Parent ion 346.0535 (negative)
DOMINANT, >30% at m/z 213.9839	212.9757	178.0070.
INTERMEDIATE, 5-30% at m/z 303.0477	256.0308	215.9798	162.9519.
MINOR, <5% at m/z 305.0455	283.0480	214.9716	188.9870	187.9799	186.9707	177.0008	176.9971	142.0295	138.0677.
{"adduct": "[M-H]-", "candidate_formulas": "C21H6FN5 (+0.2 ppm), C14H16Cl2FN3O2 (+1.2 ppm), C18H15F2NS2 (-1.8 ppm), C17H15Cl2N3O (+4.5 ppm), C12H15Cl2F4N3 (+8.2 ppm); 105 CHNOPSFCl formulas within 10 ppm", "formula": "C14H16Cl2FN3O2", "fragments": "303.0477 C13H14Cl2FN2O-, 178.0070 C9H5ClNO-, 162.9519 C6H2Cl2F-", "rdbe": "7", "smiles": "Clc1cc(Cl)c(F)c(C(C)NC(=O)C2CCCN2C(N)=O)c1", "instrument": "Bruker timsTOF Pro 2", "collision_energy": "20/40/60 eV combined", "ccs": "177.8"}
